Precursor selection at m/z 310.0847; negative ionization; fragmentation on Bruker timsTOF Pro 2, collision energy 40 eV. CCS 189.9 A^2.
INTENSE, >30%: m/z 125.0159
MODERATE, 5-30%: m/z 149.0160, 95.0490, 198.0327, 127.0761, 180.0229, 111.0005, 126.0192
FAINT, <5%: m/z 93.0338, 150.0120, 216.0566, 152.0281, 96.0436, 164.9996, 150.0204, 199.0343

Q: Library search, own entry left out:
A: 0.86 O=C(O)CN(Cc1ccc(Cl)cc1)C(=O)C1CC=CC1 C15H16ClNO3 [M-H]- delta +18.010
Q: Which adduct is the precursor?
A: [M-H]-
Q: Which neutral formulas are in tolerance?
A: C15H18ClNO4 (-1.5 ppm), C11H19F2N3OS2 (-5.7 ppm), C8H18Cl2F3N5 (+9.1 ppm); 49 CHNOPSFCl formulas within 10 ppm
Q: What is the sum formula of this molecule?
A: C15H18ClNO4
Q: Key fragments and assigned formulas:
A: 198.0327 C9H9ClNO2-, 180.0229 C9H7ClNO-, 150.0120 C8H5ClN-, 127.0761 C7H11O2-, 125.0159 C7H6Cl-, 111.0005 C6H4Cl-, 95.0490 C6H7O-, 93.0338 C6H5O-
Q: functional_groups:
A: carboxylic acid; amide; methoxy; benzene ring; aryl chloride
Q: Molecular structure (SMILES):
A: COC1CC(C(=O)N(CC(=O)O)Cc2ccc(Cl)cc2)C1
